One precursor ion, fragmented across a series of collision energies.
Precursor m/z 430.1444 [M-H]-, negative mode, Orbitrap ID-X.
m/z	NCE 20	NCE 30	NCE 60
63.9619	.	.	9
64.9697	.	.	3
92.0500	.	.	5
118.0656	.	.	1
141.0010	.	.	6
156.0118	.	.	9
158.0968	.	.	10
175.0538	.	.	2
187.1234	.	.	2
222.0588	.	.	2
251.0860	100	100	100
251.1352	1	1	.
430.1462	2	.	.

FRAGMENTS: 251.0860 C12H15N2O2S-
FORMULA: C21H25N3O5S
SMILES: COc1cc(NC(=O)N2CC3CC2CC3NS(=O)(=O)c2ccccc2)cc(OC)c1
